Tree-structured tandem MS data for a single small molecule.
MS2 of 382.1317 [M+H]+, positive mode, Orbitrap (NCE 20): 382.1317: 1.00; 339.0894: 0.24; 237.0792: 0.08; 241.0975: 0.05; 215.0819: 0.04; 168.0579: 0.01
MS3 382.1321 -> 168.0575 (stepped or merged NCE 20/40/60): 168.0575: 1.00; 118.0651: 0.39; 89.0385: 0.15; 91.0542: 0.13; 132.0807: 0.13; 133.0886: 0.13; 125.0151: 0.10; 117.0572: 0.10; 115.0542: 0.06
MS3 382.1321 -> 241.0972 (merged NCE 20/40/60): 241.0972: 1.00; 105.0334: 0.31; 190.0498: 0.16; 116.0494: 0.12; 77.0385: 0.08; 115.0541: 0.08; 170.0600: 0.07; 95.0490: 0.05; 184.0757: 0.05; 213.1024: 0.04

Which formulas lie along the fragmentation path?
C21H21ClN3O2+ -(C12H10N2O2)-> C9H11ClN+
C21H21ClN3O2+ -(C7H8ClN)-> C14H13N2O2+
{"formula": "C21H20ClN3O2", "smiles": "Cc1ccc(Cl)cc1N1CCN(C(=O)c2cc(-c3ccccc3)on2)CC1"}
